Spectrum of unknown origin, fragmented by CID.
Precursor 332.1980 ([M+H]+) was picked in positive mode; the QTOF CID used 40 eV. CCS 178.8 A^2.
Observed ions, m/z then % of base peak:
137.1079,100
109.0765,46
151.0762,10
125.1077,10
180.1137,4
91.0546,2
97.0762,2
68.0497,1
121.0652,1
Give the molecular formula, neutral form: C18H25N3O3. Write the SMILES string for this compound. CCn1nc(C)c(CNC(=O)Cc2c(OC)cccc2OC)c1C.
